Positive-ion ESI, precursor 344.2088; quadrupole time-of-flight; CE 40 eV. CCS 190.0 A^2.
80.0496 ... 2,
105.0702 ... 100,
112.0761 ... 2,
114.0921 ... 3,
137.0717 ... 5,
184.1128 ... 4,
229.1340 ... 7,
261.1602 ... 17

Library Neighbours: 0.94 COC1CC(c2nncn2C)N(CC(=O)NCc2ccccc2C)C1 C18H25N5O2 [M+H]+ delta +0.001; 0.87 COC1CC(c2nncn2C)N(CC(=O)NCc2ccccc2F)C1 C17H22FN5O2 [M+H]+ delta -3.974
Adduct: [M+H]+
Candidate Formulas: C18H25N5O2 (+2.0 ppm), C13H26ClN9 (+4.5 ppm), C17H29NO6 (+5.9 ppm); 29 CHNOPSFCl formulas within 10 ppm
Formula: C18H25N5O2
Precursor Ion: C18H26N5O2+
Fragments: 261.1602 C15H21N2O2+, 229.1340 C14H17N2O+, 137.0717 C7H9N2O+, 114.0921 C6H12NO+, 105.0702 C8H9+
Groups: amide, methoxy, tertiary amine, benzene ring, pyrrolidine
Smiles: COC1CC(c2nncn2C)N(CC(=O)NCc2cccc(C)c2)C1
